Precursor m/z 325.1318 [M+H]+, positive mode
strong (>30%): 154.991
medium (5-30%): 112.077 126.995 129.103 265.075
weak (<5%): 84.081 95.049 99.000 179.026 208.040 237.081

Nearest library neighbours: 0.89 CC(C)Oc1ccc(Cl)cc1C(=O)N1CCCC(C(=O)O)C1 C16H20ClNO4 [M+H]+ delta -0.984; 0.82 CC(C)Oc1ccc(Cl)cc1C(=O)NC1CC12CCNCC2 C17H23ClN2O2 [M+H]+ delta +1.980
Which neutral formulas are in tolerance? C11H18F2N4O5 (0.0 ppm), C16H21ClN2O3 (+1.4 ppm), C17H24O2S2 (+8.5 ppm), C12H22F5O2P (-10.0 ppm); 49 CHNOPSFCl formulas within 10 ppm
Candidate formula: C16H21ClN2O3
Identify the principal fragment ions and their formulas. 154.991 C7H4ClO2+, 129.103 C6H13N2O+, 112.077 C6H10NO+
Marker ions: 84.081 = tetrahydropyridinium (piperidine type)
Structural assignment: CC(C)Oc1ccc(Cl)cc1C(=O)NCC1CCCC(=O)N1
MS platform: Bruker timsTOF Pro 2
Collision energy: 40 eV
CCS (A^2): 181.2
